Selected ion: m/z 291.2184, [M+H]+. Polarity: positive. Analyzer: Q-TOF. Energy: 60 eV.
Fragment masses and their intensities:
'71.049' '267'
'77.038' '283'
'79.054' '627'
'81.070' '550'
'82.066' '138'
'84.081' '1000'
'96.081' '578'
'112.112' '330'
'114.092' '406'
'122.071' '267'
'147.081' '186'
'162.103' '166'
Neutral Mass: 290.2107
Diagnostic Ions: 84.081 = tetrahydropyridinium (piperidine type)
Formula: C16H26N4O
Rdbe: 6
Groups: alcohol; tertiary amine; aniline nitrogen; piperidine
Smiles: CN(c1cccnn1)C1CCN(CCC2(O)CCC2)CC1
Name: 1-(2-{4-[methyl(pyridazin-3-yl)amino]piperidin-1-yl}ethyl)cyclobutan-1-ol
